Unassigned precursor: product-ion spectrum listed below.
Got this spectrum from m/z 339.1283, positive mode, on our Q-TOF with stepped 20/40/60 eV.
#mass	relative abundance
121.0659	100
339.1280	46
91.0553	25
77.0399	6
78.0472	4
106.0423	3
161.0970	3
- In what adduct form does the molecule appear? [M+H]+
- Assigned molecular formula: C18H18N4OS
- What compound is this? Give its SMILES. C=CCn1c(SCc2cccc(OC)c2)nnc1-c1ccccn1
